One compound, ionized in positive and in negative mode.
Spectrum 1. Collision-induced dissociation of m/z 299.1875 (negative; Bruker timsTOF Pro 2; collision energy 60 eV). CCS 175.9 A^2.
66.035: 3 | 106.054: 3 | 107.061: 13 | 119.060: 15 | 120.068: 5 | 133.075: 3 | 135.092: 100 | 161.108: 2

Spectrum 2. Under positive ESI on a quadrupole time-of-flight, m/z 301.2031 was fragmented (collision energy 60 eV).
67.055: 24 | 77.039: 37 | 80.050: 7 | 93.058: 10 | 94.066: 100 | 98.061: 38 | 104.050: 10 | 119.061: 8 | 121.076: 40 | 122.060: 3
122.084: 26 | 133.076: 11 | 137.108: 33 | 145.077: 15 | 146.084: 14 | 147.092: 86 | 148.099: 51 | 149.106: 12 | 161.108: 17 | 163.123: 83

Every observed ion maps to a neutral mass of 300.1948 from 299.1875 as [M-H]-; 300.1958 from 301.2031 as [M+H]+.
1. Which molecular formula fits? C17H24N4O
2. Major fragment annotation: from the [M-H]- precursor, 135.092 C8H11N2-; 120.068 C7H8N2-; 119.060 C7H7N2-; 107.061 C6H7N2-; 66.035 C4H4N-
3. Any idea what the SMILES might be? C(C)(C)c1nc2c([nH]1)CC(C(=O)NCCn1cccc1)CC2
